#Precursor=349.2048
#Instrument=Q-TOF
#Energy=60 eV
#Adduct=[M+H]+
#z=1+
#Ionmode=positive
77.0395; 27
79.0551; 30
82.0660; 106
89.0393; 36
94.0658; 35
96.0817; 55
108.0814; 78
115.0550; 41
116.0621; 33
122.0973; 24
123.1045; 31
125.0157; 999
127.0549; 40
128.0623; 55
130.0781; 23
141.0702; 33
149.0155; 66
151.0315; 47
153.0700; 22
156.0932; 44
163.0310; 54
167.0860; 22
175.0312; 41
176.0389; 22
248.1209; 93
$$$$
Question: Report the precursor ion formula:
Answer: C20H30ClN2O+
Question: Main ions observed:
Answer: 248.1209 C15H19ClN+, 149.0155 C9H6Cl+, 125.0157 C7H6Cl+, 108.0814 C7H10N+, 82.0660 C5H8N+
Question: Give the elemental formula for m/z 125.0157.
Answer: C7H6Cl+
Question: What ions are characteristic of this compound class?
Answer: 125.0157 = chlorobenzyl
Question: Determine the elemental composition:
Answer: C20H29ClN2O
Question: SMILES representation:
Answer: CC(C)CC(=O)NC(c1ccc(Cl)cc1)C1CC2CCC(C1)N2C
